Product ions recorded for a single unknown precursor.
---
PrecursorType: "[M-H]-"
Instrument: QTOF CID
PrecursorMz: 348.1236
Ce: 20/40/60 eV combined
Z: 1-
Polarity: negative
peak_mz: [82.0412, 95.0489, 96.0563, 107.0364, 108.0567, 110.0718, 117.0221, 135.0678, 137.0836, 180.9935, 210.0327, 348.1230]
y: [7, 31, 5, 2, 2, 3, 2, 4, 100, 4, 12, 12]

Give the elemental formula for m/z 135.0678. C6H7N4-. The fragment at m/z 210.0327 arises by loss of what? C6H10N4. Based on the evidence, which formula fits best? C16H20ClN5O2. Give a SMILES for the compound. CCOc1cc(Cl)ccc1CNC(=O)N1CCn2nc(C)nc2C1.
